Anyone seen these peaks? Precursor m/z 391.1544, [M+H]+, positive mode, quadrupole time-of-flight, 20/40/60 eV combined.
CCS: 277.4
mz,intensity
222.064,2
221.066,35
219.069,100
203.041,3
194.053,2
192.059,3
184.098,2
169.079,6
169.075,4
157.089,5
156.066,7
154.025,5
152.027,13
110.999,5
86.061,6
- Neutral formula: C19H23ClN4O3
- Annotated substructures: amide, alcohol, benzene ring, pyrrolidine, pyrazole, aryl chloride
- Proposed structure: CC(=O)N1CC(O)CC1C(=O)NC(C)c1cnn(-c2ccc(Cl)cc2)c1C
